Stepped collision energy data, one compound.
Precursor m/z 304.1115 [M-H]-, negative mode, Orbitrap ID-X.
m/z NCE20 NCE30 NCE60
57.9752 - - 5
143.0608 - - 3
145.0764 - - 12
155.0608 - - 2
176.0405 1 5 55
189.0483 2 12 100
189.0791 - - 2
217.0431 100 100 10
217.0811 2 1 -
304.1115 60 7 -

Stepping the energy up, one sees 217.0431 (C11H9N2OS-) lose its lead to 189.0483 (C10H9N2S-).
fragments	217.0431 C11H9N2OS-; 189.0483 C10H9N2S-; 176.0405 C9H8N2S-; 145.0764 C9H9N2-
formula	C15H19N3O2S
smiles	Cc1ccc2[nH]c(SCC(=O)N3CCOCC3)nc2c1C
